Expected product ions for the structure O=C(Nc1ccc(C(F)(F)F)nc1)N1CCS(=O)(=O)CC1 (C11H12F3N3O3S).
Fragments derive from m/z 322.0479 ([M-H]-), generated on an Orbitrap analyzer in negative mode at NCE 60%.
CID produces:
63.9619 100 O2S-
161.0326 84 C6H4F3N2-
141.0264 15 C6H3F2N2-
64.9698 9 HO2S-
187.0118 7
134.0276 5 C4H8NO2S-
41.9981 5 CNO-
70.0657 3 C4H8N-
